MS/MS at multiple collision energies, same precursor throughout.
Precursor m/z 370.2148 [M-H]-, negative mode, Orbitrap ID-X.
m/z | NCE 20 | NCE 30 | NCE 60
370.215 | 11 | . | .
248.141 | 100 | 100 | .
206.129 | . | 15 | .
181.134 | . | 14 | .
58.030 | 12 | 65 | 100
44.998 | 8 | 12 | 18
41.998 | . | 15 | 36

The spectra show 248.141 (C13H18N3O2-) as the strongest signal at low energy, with 58.030 (C2H4NO-) taking its place at high energy.
Main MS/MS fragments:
248.141 C13H18N3O2-; 206.129 C11H16N3O-; 181.134 C10H17N2O-; 58.030 C2H4NO-; 41.998 CNO-
Chemical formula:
C21H29N3O3
Annotated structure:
CC(=O)NCC12CC(C(=O)NCCc3ccccc3)(C1)C1(CCNCC1)O2
